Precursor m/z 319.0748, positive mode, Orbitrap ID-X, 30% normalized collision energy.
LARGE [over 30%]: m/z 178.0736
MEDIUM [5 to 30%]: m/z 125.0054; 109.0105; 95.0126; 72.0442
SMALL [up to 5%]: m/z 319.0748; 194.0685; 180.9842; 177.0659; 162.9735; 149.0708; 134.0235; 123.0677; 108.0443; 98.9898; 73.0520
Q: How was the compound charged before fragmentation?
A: [M+H]+
Q: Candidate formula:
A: C15H14N2O4S
Q: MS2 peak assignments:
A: 178.0736 C9H10N2O2+, 134.0235 C7H4NO2+, 125.0054 C6H5OS+, 108.0443 C6H6NO+
Q: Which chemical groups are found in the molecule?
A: sulfone, benzene ring, furan
Q: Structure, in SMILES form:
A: CN(C)c1oc(-c2ccco2)nc1S(=O)(=O)c1ccccc1
